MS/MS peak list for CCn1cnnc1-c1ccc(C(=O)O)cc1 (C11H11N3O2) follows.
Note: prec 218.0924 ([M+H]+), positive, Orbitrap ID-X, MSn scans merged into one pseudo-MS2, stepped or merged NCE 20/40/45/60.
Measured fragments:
51.0229 [0.372] | 77.0385 [0.378] | 95.0490 [0.382] | 104.0494 [1.000] | 119.0603 [0.876] | 146.0712 [0.955] | 190.0610 [0.964] | 218.0926 [0.287]
